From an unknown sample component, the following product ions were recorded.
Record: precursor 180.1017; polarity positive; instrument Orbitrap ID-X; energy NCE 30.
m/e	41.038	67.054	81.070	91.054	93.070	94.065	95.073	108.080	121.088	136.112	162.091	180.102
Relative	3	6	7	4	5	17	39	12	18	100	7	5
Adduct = [M+H]+
Formula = C10H13NO2
Smiles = Cc1cc(C(=O)O)c(C)n1C1CC1
